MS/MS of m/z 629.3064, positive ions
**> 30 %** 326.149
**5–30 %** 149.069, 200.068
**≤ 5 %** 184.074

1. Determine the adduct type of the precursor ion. [2M+Na]+
2. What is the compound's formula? C16H21N3O3
3. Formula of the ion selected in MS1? C32H42N6NaO6+
4. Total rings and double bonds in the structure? 8
5. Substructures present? amide, benzene ring
6. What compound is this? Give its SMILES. CCCCC(=O)Nc1nonc1-c1ccc(OC(C)C)cc1
7. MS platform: Bruker timsTOF Pro 2
8. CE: 40 eV
9. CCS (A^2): 277.9
